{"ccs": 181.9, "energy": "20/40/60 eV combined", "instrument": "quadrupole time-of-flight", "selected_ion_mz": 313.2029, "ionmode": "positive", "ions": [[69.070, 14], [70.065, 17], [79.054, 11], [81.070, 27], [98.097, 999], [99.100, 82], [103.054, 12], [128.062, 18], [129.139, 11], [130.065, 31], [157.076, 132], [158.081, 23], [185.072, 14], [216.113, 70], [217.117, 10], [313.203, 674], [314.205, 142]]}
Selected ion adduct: [M+H]+
Write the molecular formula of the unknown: C18H24N4O
How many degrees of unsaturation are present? 9
What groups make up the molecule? amide; secondary amine; benzene ring; pyrazole
Annotated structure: CN(C(=O)Cc1ccc(-n2cccn2)cc1)C1CCCNCC1
Which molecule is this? N-(azepan-4-yl)-N-methyl-2-[4-(1H-pyrazol-1-yl)phenyl]acetamide
